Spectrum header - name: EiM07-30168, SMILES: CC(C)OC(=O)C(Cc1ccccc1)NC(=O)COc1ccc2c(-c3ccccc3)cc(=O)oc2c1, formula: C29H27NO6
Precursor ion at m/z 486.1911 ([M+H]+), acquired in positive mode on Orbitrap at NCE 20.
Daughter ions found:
pico 106.0859 intens. 6 | pico 120.0803 intens. 9 | pico 132.0803 intens. 12 | pico 133.1008 intens. 3 | pico 178.0858 intens. 3 | pico 398.1389 intens. 93 | pico 444.1444 intens. 100
